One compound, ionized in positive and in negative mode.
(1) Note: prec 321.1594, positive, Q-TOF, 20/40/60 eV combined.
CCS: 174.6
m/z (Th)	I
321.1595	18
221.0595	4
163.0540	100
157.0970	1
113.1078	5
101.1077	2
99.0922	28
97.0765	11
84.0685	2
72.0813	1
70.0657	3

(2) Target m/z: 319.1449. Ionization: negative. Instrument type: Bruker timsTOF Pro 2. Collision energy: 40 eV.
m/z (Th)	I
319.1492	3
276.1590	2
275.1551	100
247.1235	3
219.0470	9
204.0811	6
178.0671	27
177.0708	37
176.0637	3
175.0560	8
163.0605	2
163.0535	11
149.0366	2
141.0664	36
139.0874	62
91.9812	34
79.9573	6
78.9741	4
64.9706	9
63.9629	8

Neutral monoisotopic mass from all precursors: 320.1521 from 321.1594 as [M+H]+; 320.1522 from 319.1449 as [M-H]-.
Based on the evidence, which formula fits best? C12H24N4O4S. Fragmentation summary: from the [M+H]+ precursor, 221.0595 C7H13N2O4S+, 163.0540 C5H11N2O2S+, 113.1078 C6H13N2+, 99.0922 C5H11N2+, 97.0765 C5H9N2+. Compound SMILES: CC(C(=O)O)N1CCN(S(=O)(=O)N2CCN(C)CC2)CC1.
